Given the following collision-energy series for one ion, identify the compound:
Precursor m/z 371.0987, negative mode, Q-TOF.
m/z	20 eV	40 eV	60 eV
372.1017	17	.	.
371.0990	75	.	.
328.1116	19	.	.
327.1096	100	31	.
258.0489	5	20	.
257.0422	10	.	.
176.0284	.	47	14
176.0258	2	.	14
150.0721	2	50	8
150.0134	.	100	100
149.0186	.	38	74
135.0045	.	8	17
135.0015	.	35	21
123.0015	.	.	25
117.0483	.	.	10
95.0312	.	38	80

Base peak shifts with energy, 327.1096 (C17H16FN4S-) first, then 150.0134 (C6H4N3S-) at the top of the ramp.
{"adduct": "[M-H]-", "fragments": "327.1096 C17H16FN4S-, 176.0284 C8H6N3S-, 150.0721 C9H9FN-, 150.0134 C6H4N3S-, 135.0015 C6H3N2S-, 95.0312 C6H4F-", "formula": "C18H17FN4O2S", "name": "5-fluoro-2-[(4-{thieno[2,3-d]pyrimidin-4-yl}piperazin-1-yl)methyl]benzoic acid", "smiles": "O=C(O)c1cc(F)ccc1CN1CCN(c2ncnc3sccc23)CC1"}
